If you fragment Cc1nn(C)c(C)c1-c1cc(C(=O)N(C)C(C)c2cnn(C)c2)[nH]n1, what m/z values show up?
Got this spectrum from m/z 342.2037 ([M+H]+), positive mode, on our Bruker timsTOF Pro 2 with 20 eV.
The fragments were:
(109.0768,13); (203.0934,36); (234.1355,94); (342.2038,100)
